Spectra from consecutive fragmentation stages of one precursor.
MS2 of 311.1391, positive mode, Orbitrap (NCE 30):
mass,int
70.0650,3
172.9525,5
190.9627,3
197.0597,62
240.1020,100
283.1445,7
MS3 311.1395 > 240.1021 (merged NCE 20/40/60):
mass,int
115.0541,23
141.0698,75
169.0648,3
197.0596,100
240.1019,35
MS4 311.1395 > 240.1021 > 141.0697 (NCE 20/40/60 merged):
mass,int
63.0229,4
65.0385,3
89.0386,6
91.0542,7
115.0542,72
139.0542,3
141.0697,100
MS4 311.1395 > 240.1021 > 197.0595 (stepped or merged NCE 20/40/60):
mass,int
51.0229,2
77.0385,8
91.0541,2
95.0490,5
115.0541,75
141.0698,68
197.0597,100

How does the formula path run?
C18H19N2O3+ -(C3H5NO)-> C15H14NO2+ -(C4H5NO2)-> C11H9+
C18H19N2O3+ -(C3H5NO)-> C15H14NO2+ -(C2H5N)-> C13H9O2+
1. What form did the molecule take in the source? [M+H]+
2. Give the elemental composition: C18H18N2O3
3. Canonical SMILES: CC1C(=O)NCCN1C(=O)c1ccc(Oc2ccccc2)cc1
